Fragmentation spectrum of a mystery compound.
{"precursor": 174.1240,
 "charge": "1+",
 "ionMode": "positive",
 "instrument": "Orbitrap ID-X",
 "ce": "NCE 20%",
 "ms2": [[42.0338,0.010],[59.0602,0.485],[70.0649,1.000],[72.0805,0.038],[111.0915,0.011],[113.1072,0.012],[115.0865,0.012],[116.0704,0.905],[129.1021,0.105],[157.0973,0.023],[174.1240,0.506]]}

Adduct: [M+H]+
Formula: C7H15N3O2
Name: N5-(1-Iminoethyl)ornithine
Smiles: CC(N)=NCCCC(N)C(=O)O
